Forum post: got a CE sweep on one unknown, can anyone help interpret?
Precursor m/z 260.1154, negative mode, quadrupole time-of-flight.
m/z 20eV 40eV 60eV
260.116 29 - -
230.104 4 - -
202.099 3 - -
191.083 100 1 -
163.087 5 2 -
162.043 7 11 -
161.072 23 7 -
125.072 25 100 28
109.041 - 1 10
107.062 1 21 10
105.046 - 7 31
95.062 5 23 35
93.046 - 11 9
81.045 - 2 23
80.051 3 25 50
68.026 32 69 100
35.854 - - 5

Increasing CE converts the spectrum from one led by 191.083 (C10H11N2O2-) to one led by 68.026 (C2H2N3-).
Q: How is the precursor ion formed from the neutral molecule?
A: [M-H]-
Q: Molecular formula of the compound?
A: C12H15N5O2
Q: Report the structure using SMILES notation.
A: Cc1cc[nH]c1C(=O)NC1COCC1n1ccnn1
